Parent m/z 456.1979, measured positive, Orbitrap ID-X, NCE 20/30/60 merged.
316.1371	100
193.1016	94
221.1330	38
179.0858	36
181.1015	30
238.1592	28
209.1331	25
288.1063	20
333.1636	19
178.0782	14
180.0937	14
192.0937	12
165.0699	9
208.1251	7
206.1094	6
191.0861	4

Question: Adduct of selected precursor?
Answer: [M+NH4]+
Question: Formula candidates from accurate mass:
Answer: C24H26F4OS (+0.1 ppm), C21H30N2O4S2 (-1.4 ppm), C17H32ClN4O3PS (+4.4 ppm); 110 CHNOPSFCl formulas within 5 ppm
Question: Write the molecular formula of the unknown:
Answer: C21H30N2O4S2
Question: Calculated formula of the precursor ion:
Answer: C21H34N3O4S2+
Question: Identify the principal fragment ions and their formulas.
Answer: 316.1371 C18H22NO2S+, 221.1330 C17H17+, 193.1016 C15H13+, 181.1015 C14H13+, 179.0858 C14H11+
Question: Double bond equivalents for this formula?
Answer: 8
Question: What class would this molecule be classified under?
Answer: Benzenoids > Benzene and substituted derivatives > Biphenyls and derivatives
Question: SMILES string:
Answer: CC(CNS(=O)(=O)C(C)C)c1ccc(-c2ccc(CCNS(C)(=O)=O)cc2)cc1
Question: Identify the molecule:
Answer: Mibampator
